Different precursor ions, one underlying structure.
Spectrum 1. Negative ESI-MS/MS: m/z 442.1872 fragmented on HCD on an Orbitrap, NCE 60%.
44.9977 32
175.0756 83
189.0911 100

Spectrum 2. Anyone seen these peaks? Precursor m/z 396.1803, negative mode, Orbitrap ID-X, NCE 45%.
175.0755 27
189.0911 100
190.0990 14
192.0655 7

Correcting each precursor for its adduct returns 397.1890 from 442.1872 as [M+HCOO]-, 397.1876 from 396.1803 as [M-H]-.
Which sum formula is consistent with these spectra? C23H27NO5. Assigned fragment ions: from the [M-H]- precursor, 192.0655 C10H10NO3-, 190.0990 C12H14O2-, 189.0911 C12H13O2-, 175.0755 C11H11O2-. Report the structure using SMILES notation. CCOC(=O)c1ccc(NC(=O)C2(c3ccc(OC)c(OC)c3)CCCC2)cc1.
